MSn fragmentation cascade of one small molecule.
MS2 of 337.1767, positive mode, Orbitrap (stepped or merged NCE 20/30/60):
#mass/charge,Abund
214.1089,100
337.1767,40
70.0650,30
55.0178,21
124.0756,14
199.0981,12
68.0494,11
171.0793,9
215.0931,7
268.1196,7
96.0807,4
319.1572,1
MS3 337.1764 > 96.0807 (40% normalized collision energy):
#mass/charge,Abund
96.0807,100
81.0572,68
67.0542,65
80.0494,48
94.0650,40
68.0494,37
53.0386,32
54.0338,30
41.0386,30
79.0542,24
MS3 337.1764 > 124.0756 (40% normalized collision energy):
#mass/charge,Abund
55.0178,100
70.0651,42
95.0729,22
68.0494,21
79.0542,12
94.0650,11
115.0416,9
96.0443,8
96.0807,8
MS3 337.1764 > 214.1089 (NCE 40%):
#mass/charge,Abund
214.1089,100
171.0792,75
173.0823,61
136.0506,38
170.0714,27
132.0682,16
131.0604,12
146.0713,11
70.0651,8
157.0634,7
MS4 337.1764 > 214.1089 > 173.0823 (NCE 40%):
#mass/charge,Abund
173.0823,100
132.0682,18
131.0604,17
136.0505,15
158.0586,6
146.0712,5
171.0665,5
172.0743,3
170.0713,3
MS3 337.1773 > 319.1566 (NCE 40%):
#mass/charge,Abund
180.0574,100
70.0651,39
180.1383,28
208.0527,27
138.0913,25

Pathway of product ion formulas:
C18H21N6O+ -(C12H11N5O)-> C6H10N+
C18H21N6O+ -(C7H9NO)-> C11H12N5+ -(C2H3N)-> C9H9N4+
Question: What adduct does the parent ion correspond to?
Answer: [M+H]+
Question: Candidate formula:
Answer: C18H20N6O
Question: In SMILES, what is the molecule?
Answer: C1NCCC12CC2c1nc(-c2ccc(-n3nc(C)cc3C)nc2)no1
